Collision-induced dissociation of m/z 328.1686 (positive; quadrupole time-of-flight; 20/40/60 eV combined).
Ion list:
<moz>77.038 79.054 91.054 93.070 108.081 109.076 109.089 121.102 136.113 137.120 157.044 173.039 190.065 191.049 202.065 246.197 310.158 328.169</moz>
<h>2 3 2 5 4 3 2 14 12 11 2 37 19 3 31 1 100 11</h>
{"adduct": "[M+H]+", "formula": "C15H25N3O3S", "smiles": "C1CCC2CN(S(=O)(=O)c3cn(CC)c(C)n3)CCC2(O)C1"}
